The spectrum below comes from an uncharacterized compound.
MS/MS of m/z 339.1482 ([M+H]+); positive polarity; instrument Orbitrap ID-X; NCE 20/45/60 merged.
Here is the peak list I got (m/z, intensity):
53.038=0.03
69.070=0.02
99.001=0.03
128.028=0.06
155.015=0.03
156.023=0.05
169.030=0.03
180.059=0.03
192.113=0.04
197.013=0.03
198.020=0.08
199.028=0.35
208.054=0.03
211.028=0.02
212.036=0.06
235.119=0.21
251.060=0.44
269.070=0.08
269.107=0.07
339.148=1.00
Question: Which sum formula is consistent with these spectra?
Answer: C15H22N4O3S
Question: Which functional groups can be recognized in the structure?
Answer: ketone, thioether, imidazole, pyrimidine
Question: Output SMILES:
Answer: C(C)(Sc1nc2c(c(=O)[nH]c(=O)n2C)n1CCC(C)C)C(C)=O
